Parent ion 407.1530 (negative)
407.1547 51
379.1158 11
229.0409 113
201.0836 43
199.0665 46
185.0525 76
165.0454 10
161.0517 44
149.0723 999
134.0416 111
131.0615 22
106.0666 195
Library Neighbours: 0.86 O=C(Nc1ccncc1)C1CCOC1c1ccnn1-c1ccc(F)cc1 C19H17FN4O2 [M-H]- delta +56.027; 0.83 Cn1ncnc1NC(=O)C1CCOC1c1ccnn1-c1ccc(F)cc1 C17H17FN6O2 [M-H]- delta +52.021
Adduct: [M-H]-
Neutral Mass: 408.1598
Candidate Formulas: C22H21FN4O3 (+1.2 ppm), C21H26ClFN2O3 (-3.2 ppm), C12H27F2N4O7P (+4.2 ppm); 155 CHNOPSFCl formulas within 10 ppm
Formula: C22H21FN4O3
Fragments: 201.0836 C12H10FN2-, 199.0665 C12H8FN2-, 185.0525 C11H6FN2-, 161.0517 C9H6FN2-, 149.0723 C8H9N2O-, 106.0666 C7H8N-
Groups: amide, benzene ring, pyrazole, aryl fluoride
Smiles: Cc1cc(NC(=O)C2CCOC2c2ccnn2-c2ccc(F)cc2)ccc1C(N)=O
Instrument: Bruker timsTOF Pro 2
Collision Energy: 40 eV
Ccs: 199.1
